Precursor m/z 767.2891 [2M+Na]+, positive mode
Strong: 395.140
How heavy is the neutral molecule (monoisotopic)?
372.1508
Which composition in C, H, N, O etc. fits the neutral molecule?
C20H24N2O3S
Calculated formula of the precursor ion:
C40H48N4NaO6S2+
Assigned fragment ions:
395.140 C20H24N2NaO3S+
Instrument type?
Bruker timsTOF Pro 2
CE:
20/40/60 eV combined
Collision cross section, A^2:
273.4
